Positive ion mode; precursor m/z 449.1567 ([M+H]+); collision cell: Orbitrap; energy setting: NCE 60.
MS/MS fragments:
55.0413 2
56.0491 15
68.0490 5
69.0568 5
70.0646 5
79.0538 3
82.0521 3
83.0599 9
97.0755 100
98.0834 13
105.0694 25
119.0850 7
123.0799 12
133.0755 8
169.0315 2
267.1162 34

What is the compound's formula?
C20H22F2N6O2S
What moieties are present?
tertiary amine, sulfonamide, benzene ring, piperazine, aryl fluoride
What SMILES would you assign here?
Cc1ccc(S(=O)(=O)N2CCN(Cc3nnnn3-c3ccc(F)c(F)c3)CC2)c(C)c1
